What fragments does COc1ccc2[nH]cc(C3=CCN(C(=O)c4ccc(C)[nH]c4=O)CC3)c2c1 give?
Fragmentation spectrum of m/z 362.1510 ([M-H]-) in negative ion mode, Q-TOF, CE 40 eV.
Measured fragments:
* 131.038/100
* 183.069/97
* 151.052/58
* 212.095/41
* 146.061/40
* 211.087/22
* 198.093/21
* 133.041/15
* 177.066/12
* 108.045/10
* 227.119/9
* 185.083/3
* 329.119/2
* 163.056/2
* 184.063/2
* 199.087/2
* 182.061/2
